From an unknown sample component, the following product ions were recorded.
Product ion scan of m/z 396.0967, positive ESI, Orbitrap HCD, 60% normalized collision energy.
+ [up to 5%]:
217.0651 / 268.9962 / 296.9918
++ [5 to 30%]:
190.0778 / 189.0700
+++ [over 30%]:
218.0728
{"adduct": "[M+H]+", "precursor_ion": "C22H23BrNO+", "formula": "C22H22BrNO", "rdbe": "12", "class": "Benzenoids > Indanes > Indanones", "smiles": "C1CCCCC1NC1C(=Cc2ccccc2)C(=O)c2ccc(Br)cc21"}
